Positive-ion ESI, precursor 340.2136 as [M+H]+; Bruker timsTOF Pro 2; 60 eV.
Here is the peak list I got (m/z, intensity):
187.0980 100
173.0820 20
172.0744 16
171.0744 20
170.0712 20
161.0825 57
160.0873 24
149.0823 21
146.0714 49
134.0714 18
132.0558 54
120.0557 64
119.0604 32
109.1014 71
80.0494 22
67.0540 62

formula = C19H25N5O
groups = amide; aniline nitrogen; pyrazole
name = 2-methyl-N-(1-{2-methylpyrazolo[1,5-a]pyrazin-4-yl}azetidin-3-yl)bicyclo[2.2.1]heptane-2-carboxamide
smiles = C1(C)(C(=O)NC2CN(c3nccn4nc(C)cc34)C2)CC2CCC1C2
